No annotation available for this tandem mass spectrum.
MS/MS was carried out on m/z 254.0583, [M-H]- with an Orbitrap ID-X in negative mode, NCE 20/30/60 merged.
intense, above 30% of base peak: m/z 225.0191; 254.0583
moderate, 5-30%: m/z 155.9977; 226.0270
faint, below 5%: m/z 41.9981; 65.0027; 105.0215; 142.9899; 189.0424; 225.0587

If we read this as [M-H]-, the neutral should be 254.0583 + 1.0073 = 255.0656 Da.
Accurate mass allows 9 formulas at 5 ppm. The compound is C12H14ClNO3 (-2.5 ppm, 6 rings plus double bonds).
Explaining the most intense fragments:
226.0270 C10H9ClNO3-, loss of ethylene (C2H4)
225.0191 C10H8ClNO3-, loss of C2H5
155.9977 C7H5ClO2-, loss of C5H8NO
142.9899 C6H4ClO2-, loss of C6H9NO
For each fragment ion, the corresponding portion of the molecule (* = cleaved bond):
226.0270 *Oc1cc(C(=O)NC2CC2)cc(Cl)c1O
225.0191 *Oc1cc(C(=O)NC2CC2)cc(Cl)c1O
155.9977 *COc1cc(*)cc(Cl)c1O
142.9899 *Oc1cc(*)cc(Cl)c1O
Spectrum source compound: CCOc1cc(C(=O)NC2CC2)cc(Cl)c1O, C12H14ClNO3.
